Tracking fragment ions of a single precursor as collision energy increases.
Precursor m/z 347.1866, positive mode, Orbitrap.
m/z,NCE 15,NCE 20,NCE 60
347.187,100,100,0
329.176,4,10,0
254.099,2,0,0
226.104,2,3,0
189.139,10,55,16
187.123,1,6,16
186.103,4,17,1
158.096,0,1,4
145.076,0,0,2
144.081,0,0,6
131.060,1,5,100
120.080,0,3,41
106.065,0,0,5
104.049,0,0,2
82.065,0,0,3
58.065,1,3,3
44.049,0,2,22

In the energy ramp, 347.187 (C21H23N4O+) starts as the base peak and 131.060 (C8H7N2+) ends as it.
{"adduct": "[M+H]+", "formula": "C21H22N4O", "smiles": "O=C(Cc1ccc2[nH]ncc2c1)N1CC2CN(c3ccccc3)CC2C1"}
